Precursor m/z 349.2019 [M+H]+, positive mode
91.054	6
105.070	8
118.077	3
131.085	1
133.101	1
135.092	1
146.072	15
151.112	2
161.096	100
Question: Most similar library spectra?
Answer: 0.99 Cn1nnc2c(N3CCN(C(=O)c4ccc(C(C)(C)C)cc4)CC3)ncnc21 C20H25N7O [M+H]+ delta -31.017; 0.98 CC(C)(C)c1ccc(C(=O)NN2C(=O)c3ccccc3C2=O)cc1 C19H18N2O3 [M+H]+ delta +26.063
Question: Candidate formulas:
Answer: C21H32S2 (+0.2 ppm), C17H29FO6 (-0.6 ppm), C13H25F5N4O (-0.7 ppm), C21H24N4O (-1.1 ppm), C13H26ClFN8 (-1.9 ppm); 16 CHNOPSFCl formulas within 5 ppm
Question: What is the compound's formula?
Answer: C21H24N4O
Question: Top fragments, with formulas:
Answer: 161.096 C11H13O+, 105.070 C8H9+, 91.054 C7H7+
Question: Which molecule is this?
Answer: 1-(4-tert-butylbenzoyl)-3-(3,4-dimethylphenyl)-1H-1,2,4-triazol-5-amine
Question: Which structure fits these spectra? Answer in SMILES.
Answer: Cc1ccc(-c2nc(N)n(C(=O)c3ccc(C(C)(C)C)cc3)n2)cc1C
Question: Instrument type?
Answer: Orbitrap ID-X
Question: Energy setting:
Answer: NCE 60%
